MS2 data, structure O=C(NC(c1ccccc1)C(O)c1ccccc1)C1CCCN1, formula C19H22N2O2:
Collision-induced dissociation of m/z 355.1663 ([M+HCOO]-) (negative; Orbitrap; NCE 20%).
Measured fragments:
strong (>30%): 203.1179 44.9976
medium (5-30%): 309.1591 217.0970 201.1023 120.0447
